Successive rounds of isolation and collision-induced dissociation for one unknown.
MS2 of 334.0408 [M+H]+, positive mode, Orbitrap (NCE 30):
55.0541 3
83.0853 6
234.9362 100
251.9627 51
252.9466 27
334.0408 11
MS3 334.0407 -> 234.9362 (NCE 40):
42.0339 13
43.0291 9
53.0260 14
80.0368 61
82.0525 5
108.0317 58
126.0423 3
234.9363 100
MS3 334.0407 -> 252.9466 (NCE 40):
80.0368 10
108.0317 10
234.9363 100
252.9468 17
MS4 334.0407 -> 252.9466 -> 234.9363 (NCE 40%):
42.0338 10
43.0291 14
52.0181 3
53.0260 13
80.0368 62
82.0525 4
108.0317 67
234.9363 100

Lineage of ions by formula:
C11H17IN3O+ -(C6H13N)-> C5H4IN2O+
{"formula": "C11H16IN3O", "smiles": "Cn1cc(I)c(C(=O)NC2CCCCC2)n1"}
